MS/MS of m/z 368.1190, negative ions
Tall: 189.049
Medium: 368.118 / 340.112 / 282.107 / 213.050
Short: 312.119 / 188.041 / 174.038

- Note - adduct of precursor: [M-H]-
- Deduce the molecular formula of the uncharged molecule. C18H19N5O2S
- Write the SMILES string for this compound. Cc1ccc(-c2csc(NC(=O)c3cn(CC4(C)COC4)nn3)n2)cc1
- Compound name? 1-[(3-methyloxetan-3-yl)methyl]-N-[4-(4-methylphenyl)-1,3-thiazol-2-yl]-1H-1,2,3-triazole-4-carboxamide
- MS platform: Bruker timsTOF Pro 2
- CE: 20 eV
- Collision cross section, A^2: 203.5
